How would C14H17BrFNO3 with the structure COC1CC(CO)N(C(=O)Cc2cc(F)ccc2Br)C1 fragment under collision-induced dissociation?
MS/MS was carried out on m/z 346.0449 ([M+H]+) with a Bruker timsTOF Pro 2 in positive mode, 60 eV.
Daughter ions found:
strong (>30%): 108.0379 186.9566
medium (5-30%): 82.0660 107.0293
weak (<5%): 80.0503 100.0766 114.0916
